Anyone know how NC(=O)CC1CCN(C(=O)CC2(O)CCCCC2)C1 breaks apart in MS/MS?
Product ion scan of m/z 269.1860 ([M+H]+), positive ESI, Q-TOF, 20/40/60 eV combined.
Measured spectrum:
Major: m/z 112.0750 / 129.1026 / 155.0820 / 251.1721
Moderate: m/z 67.0547 / 68.0500 / 69.0318 / 69.0548 / 70.0646 / 79.0553 / 82.0644 / 94.0670 / 95.0873 / 174.0989 / 252.1806
